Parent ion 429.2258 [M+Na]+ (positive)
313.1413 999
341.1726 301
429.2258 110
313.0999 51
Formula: C23H34O6
Precursor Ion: C23H34NaO6+
Fragments: 341.1726 C19H26NaO4+; 313.1413 C17H22NaO4+
Smiles: C=C1C(=O)OC2CC(C)=C(C(C)CCCOC(C)=O)C(OC(=O)CC(C)CC)C12
Instrument: Orbitrap ID-X
Collision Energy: NCE 30%
